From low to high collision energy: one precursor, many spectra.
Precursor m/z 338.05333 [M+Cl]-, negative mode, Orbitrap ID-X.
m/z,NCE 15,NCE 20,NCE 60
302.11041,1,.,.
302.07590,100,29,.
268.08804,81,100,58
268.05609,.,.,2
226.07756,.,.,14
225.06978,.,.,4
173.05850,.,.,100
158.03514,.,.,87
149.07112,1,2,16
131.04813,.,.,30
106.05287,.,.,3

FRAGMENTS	302.07590 C15H13FN3OS-; 149.07112 C8H9N2O-
FORMULA	C15H14FN3OS
SMILES	CC(=O)Nc1ccc(NC(=S)Nc2ccc(F)cc2)cc1
